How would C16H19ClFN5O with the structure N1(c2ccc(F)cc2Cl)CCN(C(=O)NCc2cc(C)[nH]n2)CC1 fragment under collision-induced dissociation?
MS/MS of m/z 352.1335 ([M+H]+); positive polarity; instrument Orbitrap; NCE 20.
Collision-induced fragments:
{"data": [[215.0747,1.00,"C10H13ClFN2+"],[138.0661,0.36,"C6H8N3O+"],[95.0602,0.16,"C5H7N2+"],[113.0708,0.10,"C5H9N2O+"]]}
